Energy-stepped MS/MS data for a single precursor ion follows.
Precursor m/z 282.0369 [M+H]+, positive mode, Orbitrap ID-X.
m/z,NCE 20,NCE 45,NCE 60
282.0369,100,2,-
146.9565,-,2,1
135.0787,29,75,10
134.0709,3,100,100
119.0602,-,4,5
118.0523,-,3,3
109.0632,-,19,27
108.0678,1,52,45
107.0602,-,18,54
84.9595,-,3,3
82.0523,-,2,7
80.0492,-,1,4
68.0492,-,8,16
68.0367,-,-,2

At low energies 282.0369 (C11H12N3O2S2+) dominates the spectrum; 134.0709 (C7H8N3+) does so at high energies.
Formula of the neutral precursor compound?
C11H11N3O2S2
Molecular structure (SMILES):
O=S(=O)(Nc1cnc(C2CC2)nc1)c1ccsc1
